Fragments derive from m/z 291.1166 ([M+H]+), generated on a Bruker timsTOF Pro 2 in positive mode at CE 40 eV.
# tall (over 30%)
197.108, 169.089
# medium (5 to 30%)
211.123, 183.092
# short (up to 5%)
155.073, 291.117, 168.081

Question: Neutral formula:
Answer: C15H18N2O2S
Question: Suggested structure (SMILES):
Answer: CCN(Cc1cccc(-c2ccncc2)c1)S(C)(=O)=O
